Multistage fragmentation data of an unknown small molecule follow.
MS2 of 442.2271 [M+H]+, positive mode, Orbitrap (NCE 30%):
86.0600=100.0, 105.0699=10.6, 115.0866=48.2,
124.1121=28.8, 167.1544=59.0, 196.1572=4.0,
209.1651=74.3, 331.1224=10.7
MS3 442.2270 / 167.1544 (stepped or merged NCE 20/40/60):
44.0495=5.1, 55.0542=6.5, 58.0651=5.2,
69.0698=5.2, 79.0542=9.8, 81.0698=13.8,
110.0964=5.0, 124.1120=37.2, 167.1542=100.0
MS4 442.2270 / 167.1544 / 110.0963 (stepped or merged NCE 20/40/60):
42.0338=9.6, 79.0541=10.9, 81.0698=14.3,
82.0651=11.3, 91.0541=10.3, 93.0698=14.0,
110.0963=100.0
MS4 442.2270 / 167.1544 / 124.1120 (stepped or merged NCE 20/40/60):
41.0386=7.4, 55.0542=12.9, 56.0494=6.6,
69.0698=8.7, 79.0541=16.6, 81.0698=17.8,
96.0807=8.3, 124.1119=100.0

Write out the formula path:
C23H32N5O2S+, minus C13H13N3O2S gives C10H19N2+, minus C3H7N gives C7H12N+
C23H32N5O2S+, minus C13H13N3O2S gives C10H19N2+, minus C2H5N gives C8H14N+
Q: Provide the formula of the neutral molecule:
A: C23H31N5O2S
Q: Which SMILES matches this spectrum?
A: CC(=O)N1CCN(Cc2nnc(C(=O)NCc3ccc(C)cc3)s2)CC12CCCCC2
